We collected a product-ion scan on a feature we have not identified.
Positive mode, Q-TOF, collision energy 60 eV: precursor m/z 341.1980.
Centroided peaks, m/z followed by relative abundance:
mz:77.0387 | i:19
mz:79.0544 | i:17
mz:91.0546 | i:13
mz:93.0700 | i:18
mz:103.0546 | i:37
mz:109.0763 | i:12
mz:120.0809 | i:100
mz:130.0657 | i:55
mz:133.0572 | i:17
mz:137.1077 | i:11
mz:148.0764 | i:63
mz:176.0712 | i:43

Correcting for [M+H]+, the parent compound comes out at 341.1980 - 1.0073 = 340.1907 Da.
Mass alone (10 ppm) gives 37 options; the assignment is C19H24N4O2, error +2.3 ppm, RDBE 10.
What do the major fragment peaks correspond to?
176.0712 C10H10NO2+, loss of C9H15N3
148.0764 C9H10NO+, loss of C10H15N3O
130.0657 C9H8N+, loss of C10H17N3O2
120.0809 C8H10N+, loss of C11H15N3O2
109.0763 C6H9N2+, loss of C13H16N2O2
Fragment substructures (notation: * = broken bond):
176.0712 *C(=O)c1cc(=O)[nH]c2c1CCCC2
148.0764 *c1cc(=O)[nH]c2c1CCCC2
Verdict: Cn1ccnc1C1CCCN(C(=O)c2cc(=O)[nH]c3c2CCCC3)C1 (formula C19H24N4O2).
